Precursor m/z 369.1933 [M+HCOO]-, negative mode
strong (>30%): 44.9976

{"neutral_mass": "324.1950", "formula": "C19H24N4O", "precursor_ion": "C20H25N4O3-", "rdbe": "10", "smiles": "O=C(NCCCc1ccccc1)NC1CCN(c2ccccn2)C1", "instrument": "Orbitrap ID-X", "collision_energy": "NCE 15"}
